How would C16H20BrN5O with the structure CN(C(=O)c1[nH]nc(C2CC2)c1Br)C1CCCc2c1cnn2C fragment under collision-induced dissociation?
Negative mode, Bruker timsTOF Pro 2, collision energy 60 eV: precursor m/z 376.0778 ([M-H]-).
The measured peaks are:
78.9193 100 <Br->
117.9295 22
184.9722 5 <C6H6BrN2->
CCS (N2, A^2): 188.1
